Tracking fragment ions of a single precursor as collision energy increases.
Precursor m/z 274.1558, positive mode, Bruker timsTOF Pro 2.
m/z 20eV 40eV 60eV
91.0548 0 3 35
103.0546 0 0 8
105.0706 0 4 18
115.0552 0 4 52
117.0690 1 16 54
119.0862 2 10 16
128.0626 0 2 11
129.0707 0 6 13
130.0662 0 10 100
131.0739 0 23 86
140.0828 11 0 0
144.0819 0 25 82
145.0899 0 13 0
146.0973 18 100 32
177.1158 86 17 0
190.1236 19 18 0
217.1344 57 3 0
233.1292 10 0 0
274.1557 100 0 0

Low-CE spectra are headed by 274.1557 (C15H20N3O2+); high-CE spectra are headed by 130.0662 (C9H8N+).
1. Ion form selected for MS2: [M+H]+
2. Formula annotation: C15H19N3O2
3. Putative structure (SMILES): c1cccc(C2CN(Cc3nonc3C)CCO2)c1C
